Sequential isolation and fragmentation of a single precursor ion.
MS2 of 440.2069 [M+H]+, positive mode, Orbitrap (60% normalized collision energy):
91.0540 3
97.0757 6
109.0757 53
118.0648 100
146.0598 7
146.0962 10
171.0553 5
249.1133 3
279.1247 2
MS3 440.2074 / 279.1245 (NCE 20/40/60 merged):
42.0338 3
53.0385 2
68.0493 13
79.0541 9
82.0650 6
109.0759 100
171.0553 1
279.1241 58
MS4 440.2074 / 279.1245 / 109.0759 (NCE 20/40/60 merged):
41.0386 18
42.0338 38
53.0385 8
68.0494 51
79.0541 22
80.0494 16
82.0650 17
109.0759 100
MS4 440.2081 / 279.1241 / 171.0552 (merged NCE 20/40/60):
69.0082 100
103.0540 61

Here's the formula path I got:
C26H26N5O2+, minus C10H11NO gives C16H15N4O+, minus C6H8N2 gives C10H7N2O+
Write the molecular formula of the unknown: C26H25N5O2. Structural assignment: Cc1cc(C)n(-c2nc(-c3ccccc3)cc(=O)n2CC(=O)N2CCCc3ccccc32)n1.
